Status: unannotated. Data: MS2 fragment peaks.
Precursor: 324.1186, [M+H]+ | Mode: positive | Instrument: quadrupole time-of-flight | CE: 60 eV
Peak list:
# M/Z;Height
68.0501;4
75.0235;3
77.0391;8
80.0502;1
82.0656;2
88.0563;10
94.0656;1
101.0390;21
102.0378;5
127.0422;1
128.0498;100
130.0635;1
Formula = C15H18FN3O2S
Groups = secondary amine, sulfonamide, benzene ring, pyridine, pyrrolidine
Smiles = CNCC1CC(F)CN1S(=O)(=O)c1cccc2ncccc12
Name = {[(2S,4S)-4-fluoro-1-(quinoline-5-sulfonyl)pyrrolidin-2-yl]methyl}(methyl)amine
